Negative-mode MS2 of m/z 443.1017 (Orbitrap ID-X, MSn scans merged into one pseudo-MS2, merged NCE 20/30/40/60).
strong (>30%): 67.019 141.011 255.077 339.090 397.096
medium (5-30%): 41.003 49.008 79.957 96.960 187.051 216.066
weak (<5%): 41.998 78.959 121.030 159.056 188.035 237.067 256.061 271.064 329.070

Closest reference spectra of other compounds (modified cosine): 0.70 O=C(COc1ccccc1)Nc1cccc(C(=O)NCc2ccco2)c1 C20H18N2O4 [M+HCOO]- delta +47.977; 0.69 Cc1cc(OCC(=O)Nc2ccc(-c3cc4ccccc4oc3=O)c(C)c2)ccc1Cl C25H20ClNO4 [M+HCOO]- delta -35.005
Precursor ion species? [M+HCOO]-
Neutral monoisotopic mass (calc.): 398.1033
From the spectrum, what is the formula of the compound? C21H19ClN2O4
Structure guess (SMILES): Cc1ccc(NC(=O)c2ccco2)cc1NC(=O)COc1ccc(Cl)cc1C
